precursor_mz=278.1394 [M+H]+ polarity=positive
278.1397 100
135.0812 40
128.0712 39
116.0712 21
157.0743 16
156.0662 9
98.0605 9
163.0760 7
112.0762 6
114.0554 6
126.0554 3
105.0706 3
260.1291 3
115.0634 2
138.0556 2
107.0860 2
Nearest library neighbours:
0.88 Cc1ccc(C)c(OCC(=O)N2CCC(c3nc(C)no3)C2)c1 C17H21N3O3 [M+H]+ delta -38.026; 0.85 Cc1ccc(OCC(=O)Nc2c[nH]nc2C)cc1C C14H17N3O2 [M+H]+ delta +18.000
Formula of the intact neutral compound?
C15H19NO4
Give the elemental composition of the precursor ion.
C15H20NO4+
Fragment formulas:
135.0812 C9H11O+, 128.0712 C6H10NO2+, 116.0712 C5H10NO2+
Structure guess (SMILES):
Cc1ccc(OCC(=O)N2CCC(C(=O)O)C2)cc1C
Instrument:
Bruker timsTOF Pro 2
Collision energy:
20 eV
CCS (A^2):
169.9
